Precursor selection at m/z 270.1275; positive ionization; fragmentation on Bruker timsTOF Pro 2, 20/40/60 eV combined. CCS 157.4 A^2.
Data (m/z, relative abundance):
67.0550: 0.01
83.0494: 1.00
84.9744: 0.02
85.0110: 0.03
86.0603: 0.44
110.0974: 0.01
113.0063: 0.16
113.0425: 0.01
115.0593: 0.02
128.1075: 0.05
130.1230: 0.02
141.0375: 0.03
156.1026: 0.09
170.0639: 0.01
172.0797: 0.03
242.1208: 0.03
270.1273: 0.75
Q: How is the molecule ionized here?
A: [M+H]+
Q: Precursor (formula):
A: C12H20N3O2S+
Q: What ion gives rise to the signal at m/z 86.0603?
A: C4H8NO+
Q: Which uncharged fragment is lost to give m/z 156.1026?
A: C4H6N2S
Q: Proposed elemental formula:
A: C12H19N3O2S
Q: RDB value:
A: 5
Q: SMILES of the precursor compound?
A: CCc1nnsc1C(=O)N(CC)CC1CCOC1
